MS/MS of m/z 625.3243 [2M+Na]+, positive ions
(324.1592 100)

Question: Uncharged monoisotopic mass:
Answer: 301.1678
Question: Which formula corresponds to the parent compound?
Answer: C18H23NO3
Question: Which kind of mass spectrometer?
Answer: Bruker timsTOF Pro 2
Question: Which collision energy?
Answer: 20 eV
Question: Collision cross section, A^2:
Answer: 238.6
